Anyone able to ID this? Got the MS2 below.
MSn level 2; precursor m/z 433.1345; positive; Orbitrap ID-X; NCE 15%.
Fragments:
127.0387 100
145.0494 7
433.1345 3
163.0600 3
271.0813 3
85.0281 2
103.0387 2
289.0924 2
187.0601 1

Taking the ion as [M+H]+, the neutral mass is 433.1345 - 1.0073 = 432.1272 Da.
Against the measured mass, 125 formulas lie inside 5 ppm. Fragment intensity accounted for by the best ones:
C14H21ClN8O6 -0.1 ppm, 100%
C13H21N8O7P +0.3 ppm, 100%
C19H28O7S2 -1.0 ppm, 100%
C18H24O12 +1.0 ppm, 100%
Candidate C18H24O12 preferred (+1.0 ppm, RDBE 7); candidates such as C19H28O7S2 achieve the same coverage only with more heteroatom kinds.
Explaining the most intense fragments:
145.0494 C6H9O4+, loss of C12H16O8
127.0387 C6H7O3+, loss of C12H18O9
Everything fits Licoagroside B, C18H24O12, SMILES OC(C)(CC(=O)O)CC(=O)OCC1OC(Oc2c(C)occc2=O)C(O)C(O)C1O.
Predicted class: Lipids and lipid-like molecules > Saccharolipids
